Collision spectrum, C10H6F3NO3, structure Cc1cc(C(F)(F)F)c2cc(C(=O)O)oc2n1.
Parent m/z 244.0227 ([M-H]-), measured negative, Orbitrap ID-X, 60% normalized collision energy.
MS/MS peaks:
strong (>30%): 102.0344 152.0311
medium (5-30%): 41.9981 112.0188 125.0203 132.0250 140.0136 160.0198 180.0260 200.0321
weak (<5%): 105.0142 133.0090
